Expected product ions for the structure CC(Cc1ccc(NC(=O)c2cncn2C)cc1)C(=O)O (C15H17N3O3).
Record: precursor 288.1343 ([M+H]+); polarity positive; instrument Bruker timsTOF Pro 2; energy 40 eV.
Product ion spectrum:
81.0453; 7 <C4H5N2+> | 82.0530; 10 <C4H6N2+> | 83.0609; 21 <C4H7N2+> | 106.0656; 32 <C7H8N+> | 107.0495; 3 | 109.0400; 100 <C5H5N2O+> | 214.0978; 11 <C12H12N3O+> | 215.1052; 12 | 242.1284; 5 <C14H16N3O+>
